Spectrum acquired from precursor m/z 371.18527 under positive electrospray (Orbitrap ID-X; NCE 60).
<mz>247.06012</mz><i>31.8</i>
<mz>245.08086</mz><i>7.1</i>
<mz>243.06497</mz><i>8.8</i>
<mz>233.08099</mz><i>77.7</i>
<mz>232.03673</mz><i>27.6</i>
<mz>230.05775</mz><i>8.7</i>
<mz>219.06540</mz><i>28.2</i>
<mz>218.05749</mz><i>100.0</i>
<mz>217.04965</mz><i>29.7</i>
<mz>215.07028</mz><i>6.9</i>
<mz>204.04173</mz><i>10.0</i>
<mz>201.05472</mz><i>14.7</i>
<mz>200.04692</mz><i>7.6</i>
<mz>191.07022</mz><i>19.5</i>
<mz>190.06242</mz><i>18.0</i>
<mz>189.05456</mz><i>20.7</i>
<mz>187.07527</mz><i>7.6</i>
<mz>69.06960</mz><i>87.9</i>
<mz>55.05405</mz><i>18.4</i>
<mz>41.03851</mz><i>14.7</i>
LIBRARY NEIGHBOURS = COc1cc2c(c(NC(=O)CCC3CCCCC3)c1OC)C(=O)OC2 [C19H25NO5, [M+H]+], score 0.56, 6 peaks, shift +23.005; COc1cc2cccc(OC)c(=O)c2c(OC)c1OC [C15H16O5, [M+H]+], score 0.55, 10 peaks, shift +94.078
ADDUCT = [M+H]+
FORMULA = C22H26O5
FRAGMENTS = 247.06012 C13H11O5+, 233.08099 C13H13O4+, 218.05749 C12H10O4+, 217.04965 C12H9O4+, 69.06960 C5H9+
DIAGNOSTIC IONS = 69.06960 = prenyl cation
CLASS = Organoheterocyclic compounds / Naphthofurans
GROUPS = ketone, phenol, methoxy, benzene ring, prenyl
SMILES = COC1=C(C)C(=O)c2c(cc(O)c3c2OC(C)C3(C)CCC=C(C)C)C1=O
NAME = Furaquinocin C
